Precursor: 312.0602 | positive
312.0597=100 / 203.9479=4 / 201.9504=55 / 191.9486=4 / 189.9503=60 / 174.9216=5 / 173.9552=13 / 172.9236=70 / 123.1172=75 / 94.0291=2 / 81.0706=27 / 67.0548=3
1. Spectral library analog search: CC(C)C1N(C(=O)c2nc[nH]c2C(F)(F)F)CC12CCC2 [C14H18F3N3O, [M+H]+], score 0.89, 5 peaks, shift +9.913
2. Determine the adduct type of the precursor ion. [M+H-H2O]+
3. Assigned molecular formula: C14H20BrNO3
4. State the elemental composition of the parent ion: C14H19BrNO2+
5. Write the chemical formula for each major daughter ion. 189.9503 C5H5BrNO2+, 172.9236 C5H2BrO2+, 123.1172 C9H15+
6. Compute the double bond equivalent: 5
7. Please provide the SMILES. CC(O)(CNC(=O)c1coc(Br)c1)C1CCCCC1
8. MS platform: Bruker timsTOF Pro 2
9. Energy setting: 20 eV
10. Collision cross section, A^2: 166.4
